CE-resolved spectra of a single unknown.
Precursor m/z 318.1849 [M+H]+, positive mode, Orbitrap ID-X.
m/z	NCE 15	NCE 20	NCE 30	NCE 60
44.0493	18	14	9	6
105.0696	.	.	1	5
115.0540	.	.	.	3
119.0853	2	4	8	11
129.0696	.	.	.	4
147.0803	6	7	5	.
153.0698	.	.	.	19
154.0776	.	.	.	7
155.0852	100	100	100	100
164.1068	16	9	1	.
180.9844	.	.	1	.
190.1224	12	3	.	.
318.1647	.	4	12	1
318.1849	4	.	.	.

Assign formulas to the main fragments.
190.1224 C12H16NO+; 164.1068 C10H14NO+; 155.0852 C12H11+; 153.0698 C12H9+; 119.0853 C9H11+; 44.0493 C2H6N+
Assigned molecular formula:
C22H23NO
Inferred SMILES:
Cc1cccc(CCC(=O)NC(C)c2cccc3ccccc23)c1
